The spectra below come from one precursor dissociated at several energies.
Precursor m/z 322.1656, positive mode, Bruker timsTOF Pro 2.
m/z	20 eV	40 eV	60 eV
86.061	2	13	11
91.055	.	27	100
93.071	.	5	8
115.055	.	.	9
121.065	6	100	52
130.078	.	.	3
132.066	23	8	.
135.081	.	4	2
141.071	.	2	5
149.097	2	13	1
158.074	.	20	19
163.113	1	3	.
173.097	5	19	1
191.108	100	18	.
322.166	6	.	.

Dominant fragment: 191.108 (C12H15O2+) at low energy, 91.055 (C7H7+) at high energy.
Adduct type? [M+H]+. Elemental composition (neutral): C17H23NO5. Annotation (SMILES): COc1ccccc1CC(C)CC(=O)N1CCOCC1C(=O)O.
